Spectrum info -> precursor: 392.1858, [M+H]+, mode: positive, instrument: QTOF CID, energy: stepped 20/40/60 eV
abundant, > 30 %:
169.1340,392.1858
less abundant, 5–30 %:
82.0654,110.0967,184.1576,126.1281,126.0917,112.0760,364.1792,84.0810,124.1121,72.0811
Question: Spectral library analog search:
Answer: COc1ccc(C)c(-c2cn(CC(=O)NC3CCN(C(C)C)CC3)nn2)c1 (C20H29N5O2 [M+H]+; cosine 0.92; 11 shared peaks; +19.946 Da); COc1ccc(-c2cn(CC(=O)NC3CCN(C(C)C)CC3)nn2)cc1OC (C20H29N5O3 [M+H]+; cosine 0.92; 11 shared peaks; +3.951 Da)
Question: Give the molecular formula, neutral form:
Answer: C19H26ClN5O2
Question: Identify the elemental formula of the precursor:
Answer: C19H27ClN5O2+
Question: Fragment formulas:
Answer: 169.1340 C9H17N2O+, 126.1281 C8H16N+, 126.0917 C7H12NO+, 110.0967 C7H12N+, 82.0654 C5H8N+
Question: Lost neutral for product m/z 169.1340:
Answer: C10H10ClN3O
Question: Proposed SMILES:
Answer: COc1ccc(Cl)c(-c2cn(CC(=O)NC3CCN(C(C)C)CC3)nn2)c1
